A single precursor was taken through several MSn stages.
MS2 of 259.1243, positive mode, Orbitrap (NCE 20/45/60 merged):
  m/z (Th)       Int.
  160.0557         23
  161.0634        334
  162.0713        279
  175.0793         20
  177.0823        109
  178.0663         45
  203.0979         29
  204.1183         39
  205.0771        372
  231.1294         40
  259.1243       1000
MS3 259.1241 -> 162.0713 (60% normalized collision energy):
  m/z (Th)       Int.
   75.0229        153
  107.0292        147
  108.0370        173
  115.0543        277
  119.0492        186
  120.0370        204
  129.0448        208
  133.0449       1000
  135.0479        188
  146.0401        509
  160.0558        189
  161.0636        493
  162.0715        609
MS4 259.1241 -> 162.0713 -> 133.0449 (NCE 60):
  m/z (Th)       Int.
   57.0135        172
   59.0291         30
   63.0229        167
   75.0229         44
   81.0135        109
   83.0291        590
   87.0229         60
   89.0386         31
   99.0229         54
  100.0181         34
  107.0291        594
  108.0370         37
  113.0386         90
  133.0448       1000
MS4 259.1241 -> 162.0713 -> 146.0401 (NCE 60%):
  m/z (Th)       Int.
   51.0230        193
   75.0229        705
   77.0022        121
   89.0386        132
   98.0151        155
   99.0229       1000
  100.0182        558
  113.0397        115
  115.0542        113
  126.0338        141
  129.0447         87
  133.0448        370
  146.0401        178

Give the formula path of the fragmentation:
C15H16FN2O+ -(C5H7NO)-> C10H9FN+ -(CH3N)-> C9H6F+
C15H16FN2O+ -(C5H7NO)-> C10H9FN+ -(CH4)-> C9H5FN+
adduct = [M+H]+
formula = C15H15FN2O
smiles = Cc1cc(C(=O)NCC2CC2)c2ccc(F)cc2n1
